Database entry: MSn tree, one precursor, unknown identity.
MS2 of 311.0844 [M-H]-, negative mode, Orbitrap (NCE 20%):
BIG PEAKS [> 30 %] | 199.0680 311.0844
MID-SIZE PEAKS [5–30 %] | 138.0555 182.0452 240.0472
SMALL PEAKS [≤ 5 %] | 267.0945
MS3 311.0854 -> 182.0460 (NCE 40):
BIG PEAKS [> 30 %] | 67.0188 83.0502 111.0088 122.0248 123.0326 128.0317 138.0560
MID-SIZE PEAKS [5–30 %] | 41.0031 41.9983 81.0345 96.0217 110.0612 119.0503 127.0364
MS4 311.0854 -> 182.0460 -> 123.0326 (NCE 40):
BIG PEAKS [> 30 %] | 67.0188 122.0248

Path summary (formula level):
C14H13F2N2O4- -(C6H5F2N)-> C8H8NO4- -(C2H3O2)-> C6H5NO2-
{"formula": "C14H14F2N2O4", "smiles": "C(=O)(O)C1CC1C(=O)N(C)CC(=O)Nc1cc(F)cc(F)c1"}
